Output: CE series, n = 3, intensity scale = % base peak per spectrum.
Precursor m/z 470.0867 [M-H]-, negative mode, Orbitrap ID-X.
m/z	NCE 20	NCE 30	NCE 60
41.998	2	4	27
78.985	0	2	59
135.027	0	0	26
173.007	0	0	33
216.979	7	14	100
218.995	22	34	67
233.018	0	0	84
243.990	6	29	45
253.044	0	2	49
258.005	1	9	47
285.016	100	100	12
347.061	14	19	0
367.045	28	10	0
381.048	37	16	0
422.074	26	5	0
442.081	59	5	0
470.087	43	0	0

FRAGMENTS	78.985 CH3O2S-, 41.998 CNO-
FORMULA	C17H19F2N7O3S2
NAME	NVP-QAV-572
SMILES	c1c(-c2sc(NC(=O)NCCc3nnn(CCF)n3)nc2C)ccc(S(C)(=O)=O)c1F
